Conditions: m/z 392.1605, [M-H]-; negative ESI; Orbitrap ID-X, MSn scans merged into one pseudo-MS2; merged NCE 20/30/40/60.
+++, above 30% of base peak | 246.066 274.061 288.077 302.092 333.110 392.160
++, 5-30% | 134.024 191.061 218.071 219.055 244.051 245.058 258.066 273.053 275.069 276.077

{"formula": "C22H23N3O4", "fragments": "302.092 C18H12N3O2-; 288.077 C17H10N3O2-; 276.077 C16H10N3O2-; 274.061 C16H8N3O2-; 258.066 C16H8N3O-; 246.066 C15H8N3O-; 244.051 C15H6N3O-", "class": "Diazanaphthalenes / Benzodiazines", "smiles": "C#Cc1cccc(Nc2ncnc3cc(OCCOC)c(OCCOC)cc23)c1", "name": "Erlotinib"}
